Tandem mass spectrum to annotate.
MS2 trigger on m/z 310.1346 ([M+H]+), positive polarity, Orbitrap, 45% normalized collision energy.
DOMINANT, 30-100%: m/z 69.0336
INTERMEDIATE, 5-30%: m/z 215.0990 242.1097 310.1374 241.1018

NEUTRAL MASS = 309.1277
PRECURSOR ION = C18H17FN3O+
FRAGMENTS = 242.1097 C14H13FN3+, 69.0336 C4H5O+
FORMULA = C18H16FN3O
RDBE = 12
CLASS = Organoheterocyclic compounds > Azoles > Imidazoles
GROUPS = amide, benzene ring, pyridine, imidazole, aryl fluoride
SMILES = Cc1ccn2c(NC(=O)C3CC3)c(-c3ccc(F)cc3)nc2c1
